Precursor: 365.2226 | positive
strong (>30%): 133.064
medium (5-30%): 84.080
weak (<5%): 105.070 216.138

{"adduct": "[M+H]+", "neutral_mass": "364.2151", "candidate_formulas": "C23H28N2O2 (+0.7 ppm), C15H29F5N2O2 (+1.1 ppm), C17H34Cl2N4 (-2.0 ppm), C20H29FN2O3 (-2.5 ppm), C21H33O3P (-3.9 ppm); 18 CHNOPSFCl formulas within 5 ppm", "formula": "C23H28N2O2", "smiles": "Cc1cccc(C(=O)NC2(C)CCN(C(=O)c3cccc(C)c3C)C2)c1C", "instrument": "Orbitrap ID-X", "collision_energy": "NCE 30"}
